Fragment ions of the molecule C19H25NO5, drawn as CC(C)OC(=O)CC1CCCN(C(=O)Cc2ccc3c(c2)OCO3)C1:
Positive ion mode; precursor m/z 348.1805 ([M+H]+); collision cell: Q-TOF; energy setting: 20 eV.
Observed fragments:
Intense:
306.1348 [C16H20NO5+] 348.1816 [C19H26NO5+] 126.0918 [C7H12NO+]
Moderate:
144.1024 [C7H14NO2+] 186.1497 [C10H20NO2+] 135.0447 [C8H7O2+]
Faint:
288.1234 [C16H18NO4+]
